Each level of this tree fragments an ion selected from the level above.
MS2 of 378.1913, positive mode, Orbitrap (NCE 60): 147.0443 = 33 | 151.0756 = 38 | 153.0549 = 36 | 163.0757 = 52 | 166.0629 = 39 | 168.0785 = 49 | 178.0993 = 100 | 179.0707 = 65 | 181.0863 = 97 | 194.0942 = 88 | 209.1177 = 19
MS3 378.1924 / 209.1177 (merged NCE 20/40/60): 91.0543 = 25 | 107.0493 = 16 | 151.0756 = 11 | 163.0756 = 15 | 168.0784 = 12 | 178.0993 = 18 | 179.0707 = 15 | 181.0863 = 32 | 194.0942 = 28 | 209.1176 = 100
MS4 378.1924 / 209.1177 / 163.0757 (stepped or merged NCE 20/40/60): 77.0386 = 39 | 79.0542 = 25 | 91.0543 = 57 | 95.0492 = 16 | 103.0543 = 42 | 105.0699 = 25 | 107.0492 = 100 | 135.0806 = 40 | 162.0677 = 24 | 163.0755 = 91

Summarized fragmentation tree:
C20H28NO6+, minus C8H11NO3 gives C12H17O3+, minus C2H6O gives C10H11O2+
Which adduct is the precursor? [M+NH4]+
Identify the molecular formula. C20H24O6
Translate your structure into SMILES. COc1cc(CC(C)Oc2ccc(C=O)cc2OC)cc(OC)c1OC
